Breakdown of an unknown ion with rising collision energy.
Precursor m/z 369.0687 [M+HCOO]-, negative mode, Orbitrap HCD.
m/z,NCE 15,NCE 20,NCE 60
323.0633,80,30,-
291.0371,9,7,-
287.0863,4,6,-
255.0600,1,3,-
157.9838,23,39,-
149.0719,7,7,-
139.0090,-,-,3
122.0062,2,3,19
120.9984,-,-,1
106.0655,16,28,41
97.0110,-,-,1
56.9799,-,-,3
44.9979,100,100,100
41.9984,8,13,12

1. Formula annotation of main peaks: 323.0633 C15H16ClN2O2S-, 157.9838 C6H5ClNS-, 106.0655 C7H8N-, 41.9984 CNO-
2. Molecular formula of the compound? C15H17ClN2O2S
3. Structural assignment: c1cccc(C)c1NC(=O)NCC(OC)c1ccc(Cl)s1
